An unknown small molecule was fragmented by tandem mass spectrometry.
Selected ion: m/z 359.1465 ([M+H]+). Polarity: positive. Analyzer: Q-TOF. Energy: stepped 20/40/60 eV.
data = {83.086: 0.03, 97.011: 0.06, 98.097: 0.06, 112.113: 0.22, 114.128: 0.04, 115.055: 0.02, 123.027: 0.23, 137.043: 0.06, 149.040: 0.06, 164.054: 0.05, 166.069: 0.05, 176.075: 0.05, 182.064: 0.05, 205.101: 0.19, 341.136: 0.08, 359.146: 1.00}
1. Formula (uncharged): C16H26N2O3S2
2. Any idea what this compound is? {1-[(3,5-dimethylpiperidin-1-yl)sulfonyl]-4-(thiophen-3-yl)pyrrolidin-3-yl}methanol
3. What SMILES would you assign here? CC1CC(C)CN(S(=O)(=O)N2CC(CO)C(c3ccsc3)C2)C1
